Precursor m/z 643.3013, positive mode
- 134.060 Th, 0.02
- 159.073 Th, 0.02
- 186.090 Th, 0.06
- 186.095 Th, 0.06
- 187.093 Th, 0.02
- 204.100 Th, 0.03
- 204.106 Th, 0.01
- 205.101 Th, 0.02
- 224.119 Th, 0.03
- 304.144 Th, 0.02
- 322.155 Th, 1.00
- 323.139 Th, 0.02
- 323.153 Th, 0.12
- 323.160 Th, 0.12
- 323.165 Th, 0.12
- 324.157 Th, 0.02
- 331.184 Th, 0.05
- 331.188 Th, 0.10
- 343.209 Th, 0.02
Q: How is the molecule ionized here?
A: [2M+H]+
Q: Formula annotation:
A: C19H19N3O2
Q: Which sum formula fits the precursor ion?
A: C38H39N6O4+
Q: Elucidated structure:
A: O=C(Nc1cccc(Cn2cnc3ccccc32)c1)C1CCOC1
Q: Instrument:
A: Bruker timsTOF Pro 2
Q: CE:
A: stepped 20/40/60 eV
Q: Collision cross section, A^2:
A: 247.4
